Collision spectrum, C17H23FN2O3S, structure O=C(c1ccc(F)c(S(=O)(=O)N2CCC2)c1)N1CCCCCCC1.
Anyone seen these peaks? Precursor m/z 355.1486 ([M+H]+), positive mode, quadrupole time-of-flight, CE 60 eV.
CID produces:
strong (>30%): 95.030 [C6H4F+] 122.017 [C7H3FO+] 123.025 [C7H4FO+] 139.020
medium (5-30%): 75.023 [C6H3+] 83.030 92.026 94.022 [C6H3F+] 109.046 [C7H6F+] 138.035 [C7H5FNO+] 150.036 [C8H8NS+] 151.038 152.051 [C8H7FNO+] 186.987 [C7H4FO3S+] 213.997 [C8H5FNO3S+] 235.137
